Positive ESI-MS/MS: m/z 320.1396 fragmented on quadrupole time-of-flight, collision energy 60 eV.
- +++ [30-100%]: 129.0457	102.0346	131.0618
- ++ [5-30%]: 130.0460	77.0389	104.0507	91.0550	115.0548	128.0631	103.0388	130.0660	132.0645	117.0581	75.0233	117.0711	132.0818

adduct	[M+H]+
formula	C19H17N3O2
smiles	O=C(c1cnc2ccccc2n1)N1CCOC(c2ccccc2)C1
